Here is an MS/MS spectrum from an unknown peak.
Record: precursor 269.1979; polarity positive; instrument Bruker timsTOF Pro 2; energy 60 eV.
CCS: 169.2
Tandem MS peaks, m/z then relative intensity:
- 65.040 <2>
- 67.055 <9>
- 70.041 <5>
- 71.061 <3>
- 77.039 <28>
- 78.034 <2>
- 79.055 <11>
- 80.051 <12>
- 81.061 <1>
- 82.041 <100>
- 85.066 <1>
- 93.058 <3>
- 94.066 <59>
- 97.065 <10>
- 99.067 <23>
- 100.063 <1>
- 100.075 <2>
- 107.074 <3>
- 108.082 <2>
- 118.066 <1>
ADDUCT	[M+H]+
NEUTRAL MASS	268.1899
PRECURSOR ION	C13H25N4O2+
FORMULA	C13H24N4O2
GROUPS	alcohol; secondary amine
SMILES	CC(C)(C)n1cc(CNC2(CO)CCOCC2)nn1
